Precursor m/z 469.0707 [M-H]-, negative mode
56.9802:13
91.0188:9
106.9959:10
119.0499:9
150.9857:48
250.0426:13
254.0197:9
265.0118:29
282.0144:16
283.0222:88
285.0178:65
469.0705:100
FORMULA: C25H17F3O4S
CLASS: Phenylpropanoids and polyketides > Cinnamic acids and derivatives > Cinnamic acids
SMILES: CC(F)(F)c1cc(F)ccc1-c1sc2cc(O)ccc2c1Oc1ccc(C=CC(=O)O)cc1
INSTRUMENT: Orbitrap ID-X, MSn scans merged into one pseudo-MS2
COLLISION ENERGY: NCE 20/40/45/60 merged
